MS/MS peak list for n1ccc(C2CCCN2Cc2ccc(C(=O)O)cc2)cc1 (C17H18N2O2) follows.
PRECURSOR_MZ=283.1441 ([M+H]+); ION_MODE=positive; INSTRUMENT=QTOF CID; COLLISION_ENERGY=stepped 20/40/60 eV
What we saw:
m/z 283.145: 1.000; m/z 254.118: 0.031; m/z 214.087: 0.262; m/z 147.092: 0.067; m/z 135.045: 0.803; m/z 130.066: 0.037; m/z 107.050: 0.725; m/z 77.039: 0.115
